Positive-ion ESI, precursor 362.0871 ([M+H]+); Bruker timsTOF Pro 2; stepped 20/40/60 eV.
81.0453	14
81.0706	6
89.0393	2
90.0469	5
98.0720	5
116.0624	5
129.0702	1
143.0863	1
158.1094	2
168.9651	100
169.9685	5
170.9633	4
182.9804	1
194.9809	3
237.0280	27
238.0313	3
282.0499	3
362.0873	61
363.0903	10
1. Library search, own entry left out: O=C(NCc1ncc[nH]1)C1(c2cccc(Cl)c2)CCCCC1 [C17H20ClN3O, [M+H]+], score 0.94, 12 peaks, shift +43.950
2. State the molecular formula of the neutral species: C17H20BrN3O
3. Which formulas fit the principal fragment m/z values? 237.0280 C12H14Br+, 168.9651 C7H6Br+, 90.0469 C7H6+, 81.0706 C6H9+, 81.0453 C4H5N2+
4. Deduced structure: O=C(NCc1ncc[nH]1)C1(c2cccc(Br)c2)CCCCC1
5. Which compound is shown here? 1-(3-bromophenyl)-N-[(1H-imidazol-2-yl)methyl]cyclohexane-1-carboxamide
